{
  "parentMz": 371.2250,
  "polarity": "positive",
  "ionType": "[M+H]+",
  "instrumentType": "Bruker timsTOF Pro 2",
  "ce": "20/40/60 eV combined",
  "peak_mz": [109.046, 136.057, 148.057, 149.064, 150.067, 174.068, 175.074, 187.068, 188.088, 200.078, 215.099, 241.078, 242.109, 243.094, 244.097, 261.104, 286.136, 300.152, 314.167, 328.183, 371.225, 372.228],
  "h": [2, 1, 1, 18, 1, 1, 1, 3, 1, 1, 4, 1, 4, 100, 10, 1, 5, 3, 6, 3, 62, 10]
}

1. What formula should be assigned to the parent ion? C21H28FN4O+
2. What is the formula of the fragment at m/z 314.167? C18H21FN3O+
3. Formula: C21H27FN4O
4. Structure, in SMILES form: CC1CN(CC)CCN1C(=O)c1nn(-c2cc(C)ccc2F)c2c1CCC2
